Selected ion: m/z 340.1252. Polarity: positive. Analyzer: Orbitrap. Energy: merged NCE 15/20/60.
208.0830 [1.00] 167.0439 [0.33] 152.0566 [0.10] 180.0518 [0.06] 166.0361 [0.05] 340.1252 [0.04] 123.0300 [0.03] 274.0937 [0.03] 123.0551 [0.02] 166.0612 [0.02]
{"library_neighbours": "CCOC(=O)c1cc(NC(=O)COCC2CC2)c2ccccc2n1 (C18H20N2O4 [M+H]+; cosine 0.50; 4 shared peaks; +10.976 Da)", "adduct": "[M+H]+", "neutral_mass": "339.1179", "formula": "C13H17N5O6", "fragments": "208.0830 C8H10N5O2+, 180.0518 C6H6N5O2+, 167.0439 C5H5N5O2+, 166.0361 C5H4N5O2+, 152.0566 C5H6N5O+", "diagnostic_ions": "152.0566 = protonated guanine", "smiles": "C=CCn1c(=O)n(C2OC(CO)C(O)C2O)c2[nH]c(N)nc(=O)c21"}
